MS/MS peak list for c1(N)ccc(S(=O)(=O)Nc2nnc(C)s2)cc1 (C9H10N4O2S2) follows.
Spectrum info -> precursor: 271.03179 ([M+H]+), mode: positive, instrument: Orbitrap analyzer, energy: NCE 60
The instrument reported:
strong (>30%): 92.04929 [C6H6N+] 108.04427 65.03843
medium (5-30%): 110.05991 80.04929 116.02761 [C3H6N3S+]
weak (<5%): 68.04929 62.01832 75.00098 156.01134 [C6H6NO2S+] 61.01050 70.06496
